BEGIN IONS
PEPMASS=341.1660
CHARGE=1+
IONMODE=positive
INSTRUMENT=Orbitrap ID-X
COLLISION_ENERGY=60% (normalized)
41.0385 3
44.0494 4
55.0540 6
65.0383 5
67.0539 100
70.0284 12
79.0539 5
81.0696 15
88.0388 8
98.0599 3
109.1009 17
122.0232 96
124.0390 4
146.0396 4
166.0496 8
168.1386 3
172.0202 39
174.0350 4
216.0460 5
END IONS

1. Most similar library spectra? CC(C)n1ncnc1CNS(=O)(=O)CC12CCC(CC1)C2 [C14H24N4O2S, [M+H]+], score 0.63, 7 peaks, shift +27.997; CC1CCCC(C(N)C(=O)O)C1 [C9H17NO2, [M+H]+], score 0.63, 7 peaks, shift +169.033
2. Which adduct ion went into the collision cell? [M+H]+
3. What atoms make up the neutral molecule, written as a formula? C17H22F2N2O3
4. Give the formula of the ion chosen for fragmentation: C17H23F2N2O3+
5. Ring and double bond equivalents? 7
6. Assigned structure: O=C(c1ccc(OC(F)F)nc1)N1CCOC2(CCCCCC2)C1
